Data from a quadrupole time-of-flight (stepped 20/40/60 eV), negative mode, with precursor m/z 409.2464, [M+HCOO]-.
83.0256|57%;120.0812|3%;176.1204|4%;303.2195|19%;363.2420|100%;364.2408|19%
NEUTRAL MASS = 364.2474
FORMULA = C19H32N4O3
SMILES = Cc1nc(C2(NC(=O)CCCNC(=O)C(C)(C)C)CCCCCC2)no1
